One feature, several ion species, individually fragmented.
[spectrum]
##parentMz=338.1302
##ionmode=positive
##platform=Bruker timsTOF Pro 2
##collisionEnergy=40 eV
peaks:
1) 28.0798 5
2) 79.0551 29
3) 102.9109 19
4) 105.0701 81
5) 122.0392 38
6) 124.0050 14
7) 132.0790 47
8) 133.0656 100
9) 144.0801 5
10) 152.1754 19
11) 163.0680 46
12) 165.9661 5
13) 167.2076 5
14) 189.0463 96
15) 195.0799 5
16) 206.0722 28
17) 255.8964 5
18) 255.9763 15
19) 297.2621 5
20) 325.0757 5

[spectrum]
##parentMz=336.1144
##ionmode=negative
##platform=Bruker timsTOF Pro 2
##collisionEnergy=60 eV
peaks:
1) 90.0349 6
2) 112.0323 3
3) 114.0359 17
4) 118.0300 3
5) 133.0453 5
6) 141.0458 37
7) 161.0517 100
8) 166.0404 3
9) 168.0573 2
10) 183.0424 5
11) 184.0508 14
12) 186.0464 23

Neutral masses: 337.1229 from 338.1302 as [M+H]+; 337.1217 from 336.1144 as [M-H]-.
{"formula": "C19H16FN3O2", "fragments": "from the [M+H]+ precursor, 206.0722 C10H9FN3O+; 189.0463 C10H6FN2O+; 144.0801 C10H10N+; 132.0790 C9H10N+; 105.0701 C8H9+", "smiles": "O=C(NC1c2ccccc2CC1O)c1c[nH]nc1-c1ccccc1F"}
